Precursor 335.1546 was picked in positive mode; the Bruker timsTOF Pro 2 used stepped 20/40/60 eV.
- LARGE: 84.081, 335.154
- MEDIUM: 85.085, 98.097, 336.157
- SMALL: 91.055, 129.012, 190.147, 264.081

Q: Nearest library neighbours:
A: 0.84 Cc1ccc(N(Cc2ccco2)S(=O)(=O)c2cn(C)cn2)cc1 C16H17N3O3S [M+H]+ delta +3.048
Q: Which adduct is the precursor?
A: [M+H]+
Q: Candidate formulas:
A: C15H27ClN2O2S (-2.6 ppm), C16H22N4O2S (+2.9 ppm), C13H23F5N2S (-8.6 ppm), C12H26Cl2F2N4 (-8.8 ppm); 52 CHNOPSFCl formulas within 10 ppm
Q: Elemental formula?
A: C16H22N4O2S
Q: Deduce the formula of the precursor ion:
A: C16H23N4O2S+
Q: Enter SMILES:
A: N1(CCN(c2ccccc2)S(=O)(=O)c2cnn(C)c2)CCCC1
